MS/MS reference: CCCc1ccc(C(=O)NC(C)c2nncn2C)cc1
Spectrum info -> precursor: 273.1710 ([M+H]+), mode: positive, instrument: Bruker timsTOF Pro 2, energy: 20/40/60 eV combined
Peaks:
Large, 30-100%:
91.055 [C7H7+] 147.081 [C10H11O+]
Medium, 5-30%:
84.056 [C3H6N3+] 110.072 [C5H8N3+] 119.086 [C9H11+] 273.172 [C15H21N4O+]
Small, 0-5%:
77.039 [C6H5+] 117.070 [C9H9+]
CCS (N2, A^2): 172.0
